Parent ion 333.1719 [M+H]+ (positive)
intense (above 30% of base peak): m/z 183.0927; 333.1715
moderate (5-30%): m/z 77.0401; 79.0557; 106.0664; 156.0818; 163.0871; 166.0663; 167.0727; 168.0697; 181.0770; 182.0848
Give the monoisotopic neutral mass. 332.1637. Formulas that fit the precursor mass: C20H20N4O (+2.7 ppm), C12H21F5N4O (+3.2 ppm), C10H26FN4O5P (+6.4 ppm), C9H26ClFN8S (-8.3 ppm); 42 CHNOPSFCl formulas within 10 ppm. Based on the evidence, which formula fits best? C20H20N4O. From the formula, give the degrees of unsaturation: 13. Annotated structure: c1(CC)cccc(C(=O)N2CCc3c(cnn3-c3ccccc3)C2)n1. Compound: 2-ethyl-6-{1-phenyl-1H,4H,5H,6H,7H-pyrazolo[4,3-c]pyridine-5-carbonyl}pyridine. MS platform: Bruker timsTOF Pro 2. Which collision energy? stepped 20/40/60 eV. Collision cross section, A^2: 188.0.
